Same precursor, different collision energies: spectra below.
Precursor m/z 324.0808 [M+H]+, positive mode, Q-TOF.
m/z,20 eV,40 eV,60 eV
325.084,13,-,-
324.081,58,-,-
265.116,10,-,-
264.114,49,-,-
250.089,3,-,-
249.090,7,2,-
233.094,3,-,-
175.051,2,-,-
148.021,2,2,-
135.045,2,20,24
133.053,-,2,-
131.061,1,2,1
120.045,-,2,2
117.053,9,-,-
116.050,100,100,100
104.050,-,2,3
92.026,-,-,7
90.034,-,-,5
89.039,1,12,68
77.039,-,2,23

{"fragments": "116.050 C8H6N+, 89.039 C7H5+, 77.039 C6H5+", "formula": "C17H13N3O2S", "smiles": "COc1ccccc1-c1nnc(SCc2ccccc2C#N)o1"}
